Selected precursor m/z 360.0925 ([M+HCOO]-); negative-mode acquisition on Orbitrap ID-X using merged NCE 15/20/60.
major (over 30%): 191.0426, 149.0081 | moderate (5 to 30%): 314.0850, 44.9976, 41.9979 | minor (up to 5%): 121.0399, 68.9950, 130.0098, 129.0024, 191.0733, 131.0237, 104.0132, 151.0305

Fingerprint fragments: 41.9979 = cyanate
Best-fit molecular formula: C12H12F3N5O2
Functional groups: amide, pyrazole, trifluoromethyl
Connectivity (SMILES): CC(C(=O)Nc1cnn(C)c1)n1nc(C(F)(F)F)ccc1=O
